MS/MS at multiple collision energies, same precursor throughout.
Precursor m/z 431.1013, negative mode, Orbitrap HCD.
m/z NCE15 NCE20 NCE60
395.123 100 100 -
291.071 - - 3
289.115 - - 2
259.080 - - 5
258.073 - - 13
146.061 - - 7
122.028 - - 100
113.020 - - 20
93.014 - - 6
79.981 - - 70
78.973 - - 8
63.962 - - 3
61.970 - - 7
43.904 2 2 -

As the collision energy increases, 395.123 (C19H21F2N2O3S-) gives way to 122.028 (C3H8NO2S-) as the dominant ion.
ADDUCT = [M+Cl]-
FORMULA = C19H22F2N2O3S
CLASS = Benzene and substituted derivatives / Anilides
SMILES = CC(CNS(=O)(=O)C(C)C)c1ccc(NC(=O)c2cc(F)cc(F)c2)cc1
